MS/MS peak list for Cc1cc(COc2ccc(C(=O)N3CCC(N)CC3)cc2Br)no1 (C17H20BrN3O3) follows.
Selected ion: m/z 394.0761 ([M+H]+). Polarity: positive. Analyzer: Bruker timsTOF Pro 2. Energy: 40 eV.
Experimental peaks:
96.0445 576 C5H6NO+
145.0525 21
154.9494 31 C6H4Br+
158.0603 30 C10H8NO+
159.0683 27 C10H9NO+
182.9446 43 C7H4BrO+
186.0549 38 C11H8NO2+
187.0628 72 C11H9NO2+
210.9390 350 C8H4BrO2+
214.0504 58 C12H8NO3+
223.9702 23 C9H7BrNO+
237.9868 31 C10H9BrNO+
265.9813 20 C11H9BrNO2+
293.9763 1000 C12H9BrNO3+
CCS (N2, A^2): 191.0
